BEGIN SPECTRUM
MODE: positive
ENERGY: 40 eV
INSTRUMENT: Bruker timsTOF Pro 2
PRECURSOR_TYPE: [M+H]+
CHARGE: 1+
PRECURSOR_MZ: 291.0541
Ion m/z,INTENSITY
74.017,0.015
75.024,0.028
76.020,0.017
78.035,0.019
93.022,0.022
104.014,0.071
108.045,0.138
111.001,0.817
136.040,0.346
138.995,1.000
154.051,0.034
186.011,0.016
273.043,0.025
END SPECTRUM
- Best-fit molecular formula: C14H11ClN2O3
- Output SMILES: COC(=O)c1ccnc(NC(=O)c2cccc(Cl)c2)c1
